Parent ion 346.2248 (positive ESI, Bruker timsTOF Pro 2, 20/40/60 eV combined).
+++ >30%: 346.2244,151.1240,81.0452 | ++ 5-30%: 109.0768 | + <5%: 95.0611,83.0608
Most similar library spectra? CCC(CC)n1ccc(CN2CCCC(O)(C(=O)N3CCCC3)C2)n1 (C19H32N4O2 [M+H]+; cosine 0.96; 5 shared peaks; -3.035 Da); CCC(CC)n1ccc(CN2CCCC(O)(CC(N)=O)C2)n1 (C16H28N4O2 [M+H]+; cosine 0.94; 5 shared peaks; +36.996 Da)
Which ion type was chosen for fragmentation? [M+H]+
Monoisotopic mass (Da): 345.2165
Top-ranked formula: C18H27N5O2
Elemental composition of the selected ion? C18H28N5O2+
Main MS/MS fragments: 151.1240 C9H15N2+; 109.0768 C6H9N2+; 95.0611 C5H7N2+; 81.0452 C4H5N2+
Can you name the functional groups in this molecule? tertiary amine; pyrrolidine; pyrazole
Identify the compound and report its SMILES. CCC(CC)n1ccc(CN2CC3COCC3(c3nnc(C)o3)C2)n1
